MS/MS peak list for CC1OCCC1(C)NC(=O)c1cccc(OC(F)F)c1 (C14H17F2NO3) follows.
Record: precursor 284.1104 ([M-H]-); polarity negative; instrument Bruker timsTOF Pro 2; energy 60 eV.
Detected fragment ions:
(75.0246 100); (89.0269 19); (92.0263 20); (93.0342 35); (95.0312 13); (95.0381 4)
(118.0296 53); (121.0270 4); (135.0432 6); (136.0403 7); (144.0467 5); (146.0278 5)
(147.0819 5); (176.0343 4); (188.0742 4)
CCS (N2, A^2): 164.9
